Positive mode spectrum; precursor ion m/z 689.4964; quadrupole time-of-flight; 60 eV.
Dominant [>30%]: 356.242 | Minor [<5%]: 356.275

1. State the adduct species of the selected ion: [2M+Na]+
2. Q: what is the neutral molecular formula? C18H31N5O
3. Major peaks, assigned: 356.242 C18H31N5NaO+
